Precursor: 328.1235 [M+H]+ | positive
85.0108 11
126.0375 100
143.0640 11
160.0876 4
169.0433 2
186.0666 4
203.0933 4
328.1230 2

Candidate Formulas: C7H17F4N5O5 (-1.1 ppm), C16H17N5OS (+2.6 ppm), C10H19ClF5N3O (+7.8 ppm); 51 CHNOPSFCl formulas within 10 ppm
Formula: C16H17N5OS
Rdbe: 11
Smiles: Cc1nc(C(C)NC(=O)Nc2cnn(-c3ccccc3)c2)cs1
Instrument: Bruker timsTOF Pro 2
Collision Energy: stepped 20/40/60 eV
Ccs: 182.6
